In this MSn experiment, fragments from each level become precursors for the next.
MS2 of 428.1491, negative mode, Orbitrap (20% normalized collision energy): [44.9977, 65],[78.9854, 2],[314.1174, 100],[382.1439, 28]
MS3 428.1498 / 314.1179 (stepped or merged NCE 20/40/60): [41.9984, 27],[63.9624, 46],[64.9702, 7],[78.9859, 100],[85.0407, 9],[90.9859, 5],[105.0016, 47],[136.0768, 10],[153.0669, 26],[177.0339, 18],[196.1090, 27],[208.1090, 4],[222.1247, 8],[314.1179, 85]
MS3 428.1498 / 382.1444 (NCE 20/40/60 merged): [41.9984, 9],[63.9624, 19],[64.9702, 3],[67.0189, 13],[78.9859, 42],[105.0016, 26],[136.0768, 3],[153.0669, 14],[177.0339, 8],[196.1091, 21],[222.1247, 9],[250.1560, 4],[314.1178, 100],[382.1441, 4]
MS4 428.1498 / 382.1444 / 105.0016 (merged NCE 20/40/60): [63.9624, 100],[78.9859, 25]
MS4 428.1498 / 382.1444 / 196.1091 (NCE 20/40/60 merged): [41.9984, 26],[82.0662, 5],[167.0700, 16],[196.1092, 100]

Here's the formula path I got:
C18H26N3O7S-, minus C5H6O3 gives C13H20N3O4S-
C18H26N3O7S-, minus CH2O2 gives C17H24N3O5S-, minus C14H19N3O3 gives C3H5O2S-
C18H26N3O7S-, minus CH2O2 gives C17H24N3O5S-, minus C8H10O3S gives C9H14N3O2-
Q: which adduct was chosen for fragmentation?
[M+HCOO]-
Suggest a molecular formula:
C17H25N3O5S
Connectivity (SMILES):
O=C(NCCN1CCS(=O)(=O)CC1)C1CCCCN1C(=O)c1ccco1
